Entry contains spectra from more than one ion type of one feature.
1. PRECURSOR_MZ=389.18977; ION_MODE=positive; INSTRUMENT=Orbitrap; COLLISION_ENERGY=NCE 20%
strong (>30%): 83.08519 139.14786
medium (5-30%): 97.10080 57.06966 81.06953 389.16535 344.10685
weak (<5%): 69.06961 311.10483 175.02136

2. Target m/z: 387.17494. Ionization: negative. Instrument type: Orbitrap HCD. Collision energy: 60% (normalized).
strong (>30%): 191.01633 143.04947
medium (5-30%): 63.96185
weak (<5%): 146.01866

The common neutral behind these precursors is 388.1825 from 389.18977 as [M+H]+; 388.1822 from 387.17494 as [M-H]-.
Formula	C21H28N2O3S
Fragments	from the [M-H]- precursor, 191.01633 C10H7O2S-; 63.96185 O2S-
Smiles	CCCCC1CCC(C(=O)NNS(=O)(=O)c2ccc3ccccc3c2)CC1
